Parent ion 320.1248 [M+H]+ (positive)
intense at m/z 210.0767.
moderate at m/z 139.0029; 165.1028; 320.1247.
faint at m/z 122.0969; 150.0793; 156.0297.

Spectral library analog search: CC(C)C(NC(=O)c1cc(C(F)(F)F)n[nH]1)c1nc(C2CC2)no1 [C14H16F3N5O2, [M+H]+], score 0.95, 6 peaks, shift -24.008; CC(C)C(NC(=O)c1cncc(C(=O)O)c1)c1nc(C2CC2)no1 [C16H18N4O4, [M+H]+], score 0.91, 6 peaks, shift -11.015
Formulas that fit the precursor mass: C15H17N3O5 (+2.2 ppm), C12H21N3O5S (-8.4 ppm), C8H17F4N7S (-8.5 ppm); 48 CHNOPSFCl formulas within 10 ppm
Which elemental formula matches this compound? C15H17N3O5
Main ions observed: 210.0767 C10H12NO4+; 165.1028 C9H13N2O+; 156.0297 C6H6NO4+; 139.0029 C6H3O4+; 122.0969 C8H12N+
Degree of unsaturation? 9
Give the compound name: 5-{[1-(3-cyclopropyl-1,2,4-oxadiazol-5-yl)-2-methylpropyl]carbamoyl}furan-2-carboxylic acid
Which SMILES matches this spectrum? CC(C)C(NC(=O)c1ccc(C(=O)O)o1)c1nc(C2CC2)no1
Which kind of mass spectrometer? Bruker timsTOF Pro 2
CE: 20 eV
Collision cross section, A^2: 177.3
